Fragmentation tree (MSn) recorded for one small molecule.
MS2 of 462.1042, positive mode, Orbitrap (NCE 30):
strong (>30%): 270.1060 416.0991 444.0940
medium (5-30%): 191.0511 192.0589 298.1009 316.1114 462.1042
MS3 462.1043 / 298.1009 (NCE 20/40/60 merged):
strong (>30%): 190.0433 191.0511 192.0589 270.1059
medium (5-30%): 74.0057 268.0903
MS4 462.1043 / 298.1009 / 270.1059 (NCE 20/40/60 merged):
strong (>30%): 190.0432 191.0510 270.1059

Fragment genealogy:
C22H22ClFN3O3S+, minus C6H6ClFO2 gives C16H16N3OS+, minus CO gives C15H16N3S+
Q: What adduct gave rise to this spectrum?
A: [M+H]+
Q: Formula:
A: C22H21ClFN3O3S
Q: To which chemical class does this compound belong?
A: Benzenoids / Phenol ethers
Q: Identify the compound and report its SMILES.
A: O=C(O)C1(Cc2cccc(Nc3nccs3)n2)CCC(Oc2cccc(Cl)c2F)CC1
